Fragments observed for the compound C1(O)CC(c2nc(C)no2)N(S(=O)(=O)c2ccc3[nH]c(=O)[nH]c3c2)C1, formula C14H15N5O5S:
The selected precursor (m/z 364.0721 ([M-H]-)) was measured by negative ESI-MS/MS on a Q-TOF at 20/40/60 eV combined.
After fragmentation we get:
pk 364.073 999
pk 280.041 44
pk 197.002 52
pk 195.995 124
pk 148.028 251
pk 147.020 102
pk 132.033 836
